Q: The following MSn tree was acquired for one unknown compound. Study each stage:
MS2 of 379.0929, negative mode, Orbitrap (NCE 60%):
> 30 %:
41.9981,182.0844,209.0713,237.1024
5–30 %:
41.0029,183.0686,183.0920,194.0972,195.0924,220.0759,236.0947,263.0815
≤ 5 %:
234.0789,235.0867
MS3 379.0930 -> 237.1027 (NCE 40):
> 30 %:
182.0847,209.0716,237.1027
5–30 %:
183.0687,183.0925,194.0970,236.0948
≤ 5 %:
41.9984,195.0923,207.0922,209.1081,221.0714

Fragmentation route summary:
C20H15N2O6- -(C5H2O5)-> C15H13N2O-
adduct: [M-H]-
formula: C20H16N2O6
class: Benzene and substituted derivatives / Biphenyls and derivatives
smiles: O=C(O)C=CC(=O)Nc1ccc(-c2ccc(NC(=O)C=CC(=O)O)cc2)cc1
